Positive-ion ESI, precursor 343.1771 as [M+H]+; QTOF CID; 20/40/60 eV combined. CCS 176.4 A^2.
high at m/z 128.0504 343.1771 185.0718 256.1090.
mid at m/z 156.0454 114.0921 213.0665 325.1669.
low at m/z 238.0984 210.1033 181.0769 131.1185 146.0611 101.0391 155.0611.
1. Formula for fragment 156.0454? C10H6NO+
2. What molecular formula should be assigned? C18H22N4O3
3. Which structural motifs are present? amide, tertiary amine, benzene ring, pyridine, morpholine
4. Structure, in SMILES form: O=C(CNC(=O)c1nccc2ccccc12)NCCN1CCOCC1
